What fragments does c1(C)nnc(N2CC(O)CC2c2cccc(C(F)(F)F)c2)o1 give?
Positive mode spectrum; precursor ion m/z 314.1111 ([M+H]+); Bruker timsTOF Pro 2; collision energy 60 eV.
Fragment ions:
83.024 = 1000; 177.052 = 848; 128.062 = 363; 127.054 = 263; 151.036 = 243; 143.073 = 130; 133.045 = 107; 157.045 = 101; 172.056 = 97; 142.062 = 89; 152.044 = 89; 115.055 = 85; 145.045 = 78; 165.051 = 78; 164.043 = 71; 153.052 = 71
